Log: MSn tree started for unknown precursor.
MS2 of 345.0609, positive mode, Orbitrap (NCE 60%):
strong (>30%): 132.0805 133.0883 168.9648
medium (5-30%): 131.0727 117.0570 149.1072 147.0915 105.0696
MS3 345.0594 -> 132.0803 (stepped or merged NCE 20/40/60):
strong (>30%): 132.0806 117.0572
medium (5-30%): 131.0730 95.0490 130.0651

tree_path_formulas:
C17H18BrN2O+ -(C8H8BrNO)-> C9H10N+
adduct: [M+H]+
formula: C17H17BrN2O
smiles: O=C(Cc1ccc(Br)cc1)NCc1ccc(C2CC2)nc1
